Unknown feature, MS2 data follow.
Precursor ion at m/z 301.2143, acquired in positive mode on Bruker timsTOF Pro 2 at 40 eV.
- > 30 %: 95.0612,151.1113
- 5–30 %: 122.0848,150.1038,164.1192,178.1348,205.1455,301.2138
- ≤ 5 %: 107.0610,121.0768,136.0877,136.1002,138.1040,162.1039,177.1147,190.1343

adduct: [M+H]+
precursor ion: C16H25N6+
fragments: 205.1455 C11H17N4+, 190.1343 C11H16N3+, 178.1348 C10H16N3+, 164.1192 C9H14N3+, 151.1113 C8H13N3+, 150.1038 C8H12N3+, 122.0848 C7H10N2+, 95.0612 C5H7N2+
formula: C16H24N6
smiles: CC(C)c1nccc(N2CCN(Cc3ccnn3C)CC2)n1
